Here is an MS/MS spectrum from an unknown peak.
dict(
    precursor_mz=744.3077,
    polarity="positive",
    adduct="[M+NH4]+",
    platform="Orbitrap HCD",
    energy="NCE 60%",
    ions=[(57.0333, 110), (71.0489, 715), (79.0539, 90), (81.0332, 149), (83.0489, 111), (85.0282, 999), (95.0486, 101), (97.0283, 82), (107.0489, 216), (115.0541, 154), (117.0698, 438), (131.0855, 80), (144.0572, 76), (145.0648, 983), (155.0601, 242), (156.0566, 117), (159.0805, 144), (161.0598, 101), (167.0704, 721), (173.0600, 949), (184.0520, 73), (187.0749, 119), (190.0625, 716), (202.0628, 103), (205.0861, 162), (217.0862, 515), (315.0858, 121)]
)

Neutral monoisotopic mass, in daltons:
726.2735
Which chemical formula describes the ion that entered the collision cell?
C34H50NO17+
What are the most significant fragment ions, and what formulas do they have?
190.0625 C11H10O3+; 173.0600 C11H9O2+; 167.0704 C9H11O3+; 145.0648 C10H9O+; 85.0282 C4H5O2+
Formula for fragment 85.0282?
C4H5O2+
Neutral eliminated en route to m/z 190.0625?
C23H40NO14
Molecular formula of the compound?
C34H46O17
RDBE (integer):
12
Into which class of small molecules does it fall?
Lignans, neolignans and related compounds > Lignan glycosides
What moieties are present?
phenol; alcohol; methoxy; glycoside; benzene ring
What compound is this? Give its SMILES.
COc1cc(C2OCC3C(c4cc(OC)c(OC5OC(CO)C(O)C(O)C5OC5OC(C)C(O)C(O)C5O)c(OC)c4)OCC23)cc(OC)c1O
